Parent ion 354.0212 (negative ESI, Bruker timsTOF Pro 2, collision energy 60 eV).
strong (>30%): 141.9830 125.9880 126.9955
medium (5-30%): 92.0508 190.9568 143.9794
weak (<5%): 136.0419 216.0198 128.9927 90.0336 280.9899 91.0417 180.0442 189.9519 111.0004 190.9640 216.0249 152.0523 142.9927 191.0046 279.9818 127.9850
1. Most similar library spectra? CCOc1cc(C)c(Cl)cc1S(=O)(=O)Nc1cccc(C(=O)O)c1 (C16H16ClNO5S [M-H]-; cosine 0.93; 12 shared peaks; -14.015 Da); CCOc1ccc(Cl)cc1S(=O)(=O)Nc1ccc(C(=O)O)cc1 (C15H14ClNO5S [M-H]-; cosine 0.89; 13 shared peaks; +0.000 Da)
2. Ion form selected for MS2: [M-H]-
3. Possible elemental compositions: C12H8F2N5O4P (+0.8 ppm), C15H14ClNO5S (+1.0 ppm), C14H12ClFN3O3P (-1.1 ppm), C10H7F5N5O2P (+7.7 ppm); 132 CHNOPSFCl formulas within 10 ppm
4. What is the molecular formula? C15H14ClNO5S
5. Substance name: 3-(5-chloro-2-ethoxybenzenesulfonamido)benzoic acid
6. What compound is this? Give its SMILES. c1(S(=O)(=O)Nc2cccc(C(=O)O)c2)cc(Cl)ccc1OCC
